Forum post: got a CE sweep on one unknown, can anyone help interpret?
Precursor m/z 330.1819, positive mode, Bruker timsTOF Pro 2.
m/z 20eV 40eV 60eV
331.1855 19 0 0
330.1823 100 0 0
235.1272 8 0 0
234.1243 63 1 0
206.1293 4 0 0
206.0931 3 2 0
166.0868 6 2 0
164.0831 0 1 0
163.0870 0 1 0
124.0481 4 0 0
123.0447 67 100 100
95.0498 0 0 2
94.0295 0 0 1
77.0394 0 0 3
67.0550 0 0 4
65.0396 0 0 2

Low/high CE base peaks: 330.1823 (C18H24N3O3+) / 123.0447 (C7H7O2+).
1. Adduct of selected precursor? [M+H]+
2. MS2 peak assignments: 234.1243 C12H16N3O2+, 123.0447 C7H7O2+
3. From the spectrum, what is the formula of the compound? C18H23N3O3
4. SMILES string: CCOc1cccc(N2CCN(C(=O)c3oc(C)cc3C)CC2)n1
